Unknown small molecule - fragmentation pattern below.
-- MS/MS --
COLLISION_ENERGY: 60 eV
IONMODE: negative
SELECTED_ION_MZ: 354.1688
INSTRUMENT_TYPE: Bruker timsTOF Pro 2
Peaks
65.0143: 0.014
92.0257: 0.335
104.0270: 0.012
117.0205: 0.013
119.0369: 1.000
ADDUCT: [M-H]-
FRAGMENTS: 119.0369 C5H3N4-; 92.0257 C4H2N3-
FORMULA: C17H21N7O2
RDBE: 11
GROUPS: lactam; methoxy; nitrile; pyrazole
SMILES: COCCN1C(=O)CC(CNc2nccnc2C#N)C1c1cnn(C)c1
